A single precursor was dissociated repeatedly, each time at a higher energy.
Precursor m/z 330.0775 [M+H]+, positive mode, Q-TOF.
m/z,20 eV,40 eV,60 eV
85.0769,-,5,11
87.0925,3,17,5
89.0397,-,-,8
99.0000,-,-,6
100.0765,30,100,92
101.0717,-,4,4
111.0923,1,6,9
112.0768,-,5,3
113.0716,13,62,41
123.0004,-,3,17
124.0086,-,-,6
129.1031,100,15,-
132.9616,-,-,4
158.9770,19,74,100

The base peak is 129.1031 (C6H13N2O+) when the collision energy is low and 158.9770 (C7H5Cl2+) when it is high.
1. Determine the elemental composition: C14H17Cl2N3O2
2. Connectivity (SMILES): CN1CCN(C(=O)NCc2ccc(Cl)c(Cl)c2)CCC1=O
